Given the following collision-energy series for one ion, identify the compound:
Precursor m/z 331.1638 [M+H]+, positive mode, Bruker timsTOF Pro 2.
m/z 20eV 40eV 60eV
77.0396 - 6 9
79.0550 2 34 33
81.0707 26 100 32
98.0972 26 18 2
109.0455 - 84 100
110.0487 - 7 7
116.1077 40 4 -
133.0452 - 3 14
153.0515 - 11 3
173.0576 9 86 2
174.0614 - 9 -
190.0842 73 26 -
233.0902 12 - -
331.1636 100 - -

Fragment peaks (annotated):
233.0902 C10H12F3N2O+; 190.0842 C9H11F3N+; 173.0576 C9H8F3+; 153.0515 C9H7F2+; 133.0452 C9H6F+; 116.1077 C6H14NO+; 98.0972 C6H12N+; 81.0707 C6H9+
Deduce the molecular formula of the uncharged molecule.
C16H21F3N2O2
Library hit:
3-(3-hydroxy-2,2-dimethylcyclobutyl)-1-(1,1,1-trifluoro-3-phenylpropan-2-yl)urea
Please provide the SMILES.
CC1(C)C(O)CC1NC(=O)NC(Cc1ccccc1)C(F)(F)F
